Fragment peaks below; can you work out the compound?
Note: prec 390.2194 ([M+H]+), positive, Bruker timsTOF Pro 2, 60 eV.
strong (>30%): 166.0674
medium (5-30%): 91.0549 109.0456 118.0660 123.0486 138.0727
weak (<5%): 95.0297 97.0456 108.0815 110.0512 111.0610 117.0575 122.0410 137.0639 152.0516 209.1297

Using [M+H]+, the arithmetic 390.2194 - 1.0073 gives 389.2121 Da for M.
Taking C21H28FN3O3 from the 63 candidates at 10 ppm (+1.7 ppm error, RDBE 9).
Working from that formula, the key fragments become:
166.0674 C9H9FNO+, loss of C12H20N2O2
152.0516 C8H7FNO+, loss of C13H22N2O2
138.0727 C8H9FN+, loss of C13H20N2O3
123.0486 C7H6FN+, loss of C14H23N2O3
122.0410 C7H5FN+, loss of C14H24N2O3
109.0456 C7H6F+, loss of C14H23N3O3; fluorobenzyl
97.0456 C6H6F+, loss of C15H23N3O3
Everything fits Fc1cc(C(=O)N2CCC3(CC2)CN(C(C)=O)C2COCC23)ccc1N(C)C, a C21H28FN3O3 molecule.
